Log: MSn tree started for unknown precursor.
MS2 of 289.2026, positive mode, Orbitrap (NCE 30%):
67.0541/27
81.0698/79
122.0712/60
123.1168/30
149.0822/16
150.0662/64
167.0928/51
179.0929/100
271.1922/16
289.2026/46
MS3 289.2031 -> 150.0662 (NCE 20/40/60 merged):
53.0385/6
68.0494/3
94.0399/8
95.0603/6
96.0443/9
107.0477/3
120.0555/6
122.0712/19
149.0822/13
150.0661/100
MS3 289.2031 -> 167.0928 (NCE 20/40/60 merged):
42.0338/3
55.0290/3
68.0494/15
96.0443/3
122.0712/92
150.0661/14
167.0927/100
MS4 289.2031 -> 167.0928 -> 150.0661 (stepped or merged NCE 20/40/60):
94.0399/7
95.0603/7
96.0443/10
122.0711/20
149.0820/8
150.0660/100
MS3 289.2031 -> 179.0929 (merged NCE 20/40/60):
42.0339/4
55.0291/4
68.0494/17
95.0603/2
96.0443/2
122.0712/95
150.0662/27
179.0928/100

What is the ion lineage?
C16H25N4O+ -(C9H17N)-> C7H8N3O+
C16H25N4O+ -(C9H14)-> C7H11N4O+ -(H3N)-> C7H8N3O+
C16H25N4O+ -(C8H14)-> C8H11N4O+
Question: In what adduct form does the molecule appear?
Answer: [M+H]+
Question: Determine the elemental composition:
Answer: C16H24N4O
Question: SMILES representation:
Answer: O=C(NC1CC1C1CCCCC1)C1CCCn2ncnc21
